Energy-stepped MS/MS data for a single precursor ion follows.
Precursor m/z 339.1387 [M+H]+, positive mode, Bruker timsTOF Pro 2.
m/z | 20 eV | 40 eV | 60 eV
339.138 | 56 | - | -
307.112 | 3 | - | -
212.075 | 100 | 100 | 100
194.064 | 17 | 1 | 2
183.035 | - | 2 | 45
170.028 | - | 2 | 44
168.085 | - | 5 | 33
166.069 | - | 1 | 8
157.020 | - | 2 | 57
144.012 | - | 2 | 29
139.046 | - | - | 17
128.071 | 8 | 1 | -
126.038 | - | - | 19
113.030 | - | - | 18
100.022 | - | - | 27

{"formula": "C16H22N2O4S", "smiles": "COC(=O)N1CCC(OC(=O)c2sc(C3CCCC3)nc2C)C1", "name": "1-(methoxycarbonyl)pyrrolidin-3-yl 2-cyclopentyl-4-methyl-1,3-thiazole-5-carboxylate"}
